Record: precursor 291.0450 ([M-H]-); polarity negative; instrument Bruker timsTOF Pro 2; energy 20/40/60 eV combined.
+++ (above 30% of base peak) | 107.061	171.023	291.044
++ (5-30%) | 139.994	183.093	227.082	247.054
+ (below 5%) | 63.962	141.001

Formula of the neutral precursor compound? C13H12N2O4S
Proposed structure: Cc1cccnc1NS(=O)(=O)c1cccc(C(=O)O)c1
